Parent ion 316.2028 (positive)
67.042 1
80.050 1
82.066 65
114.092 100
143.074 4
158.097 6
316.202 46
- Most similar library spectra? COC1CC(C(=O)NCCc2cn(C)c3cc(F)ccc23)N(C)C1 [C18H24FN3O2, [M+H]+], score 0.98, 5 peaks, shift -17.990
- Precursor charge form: [M+H]+
- What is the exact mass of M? 315.1947
- From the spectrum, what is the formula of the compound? C18H25N3O2
- Formula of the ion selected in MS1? C18H26N3O2+
- RDBE: 8
- SMILES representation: COC1CC(C(=O)NCCc2c[nH]c3cc(C)ccc23)N(C)C1
- MS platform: Bruker timsTOF Pro 2
- Energy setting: stepped 20/40/60 eV
- Collision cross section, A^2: 172.8
